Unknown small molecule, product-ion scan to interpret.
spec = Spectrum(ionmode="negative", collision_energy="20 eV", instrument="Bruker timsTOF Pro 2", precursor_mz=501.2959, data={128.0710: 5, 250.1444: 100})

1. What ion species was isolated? [2M-H]-
2. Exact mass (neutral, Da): 251.1521
3. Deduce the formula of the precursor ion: C28H41N2O6-
4. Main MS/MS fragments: 250.1444 C14H20NO3-, 128.0710 C6H10NO2-
5. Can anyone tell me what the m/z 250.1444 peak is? C14H20NO3-
6. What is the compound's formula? C14H21NO3
7. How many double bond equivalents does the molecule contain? 5
8. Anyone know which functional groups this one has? carboxylic acid, amide, pyrrolidine
9. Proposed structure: C1CCC=C(CC(=O)N2CCC(C)(C(=O)O)C2)C1
